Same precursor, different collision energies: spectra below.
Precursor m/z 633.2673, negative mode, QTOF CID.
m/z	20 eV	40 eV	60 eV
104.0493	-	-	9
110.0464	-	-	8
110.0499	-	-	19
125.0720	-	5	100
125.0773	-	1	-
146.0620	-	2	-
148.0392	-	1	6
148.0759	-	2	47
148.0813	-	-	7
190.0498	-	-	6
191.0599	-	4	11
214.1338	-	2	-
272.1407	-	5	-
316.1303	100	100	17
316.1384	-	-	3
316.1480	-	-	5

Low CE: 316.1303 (C16H18N3O4-) most intense. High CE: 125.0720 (C6H9N2O-) most intense.
What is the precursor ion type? [2M-H]-. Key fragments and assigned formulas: 316.1303 C16H18N3O4-, 148.0759 C9H10NO-, 125.0720 C6H9N2O-. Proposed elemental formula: C16H19N3O4. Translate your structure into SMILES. Cc1nn(C)c(C)c1OCC(=O)NCc1cccc(C(=O)O)c1.
